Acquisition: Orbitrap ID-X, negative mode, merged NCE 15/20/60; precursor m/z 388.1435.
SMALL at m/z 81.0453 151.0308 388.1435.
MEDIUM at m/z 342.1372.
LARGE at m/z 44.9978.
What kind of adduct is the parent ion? [M+HCOO]-. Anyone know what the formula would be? C17H18FN5O2. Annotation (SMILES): Cn1cc(C(=O)NC2CCN(c3nc4c(F)cccc4o3)CC2)cn1. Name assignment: N-[1-(4-fluoro-1,3-benzoxazol-2-yl)piperidin-4-yl]-1-methyl-1H-pyrazole-4-carboxamide.
